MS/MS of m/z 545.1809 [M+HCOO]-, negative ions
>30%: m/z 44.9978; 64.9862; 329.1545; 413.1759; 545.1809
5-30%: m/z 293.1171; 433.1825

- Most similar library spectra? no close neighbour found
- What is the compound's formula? C25H31F3O5S
- Write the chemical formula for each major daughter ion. 64.9862 CH2FS-, 44.9978 CHO2-
- DBE: 9
- Class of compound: Steroids and steroid derivatives / Steroid esters
- Annotated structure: CCC(=O)OC1(C(=O)SCF)C(C)CC2C3CC(F)C4=CC(=O)C=CC4(C)C3(F)C(O)CC21C
- Compound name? Fluticasone propionate
- Which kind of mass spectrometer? Orbitrap ID-X, MSn scans merged into one pseudo-MS2
- Collision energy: stepped or merged NCE 20/30/40/60
